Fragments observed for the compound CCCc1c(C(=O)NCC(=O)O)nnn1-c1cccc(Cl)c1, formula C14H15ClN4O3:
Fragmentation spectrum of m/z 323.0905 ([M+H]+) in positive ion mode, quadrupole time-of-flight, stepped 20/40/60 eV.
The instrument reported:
intense [30-100%]:
180.0581	248.0588 [C12H11ClN3O+]	138.0111
moderate [5-30%]:
220.0530	110.9999 [C6H4Cl+]	192.0583	163.0188
Ion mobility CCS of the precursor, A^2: 174.2
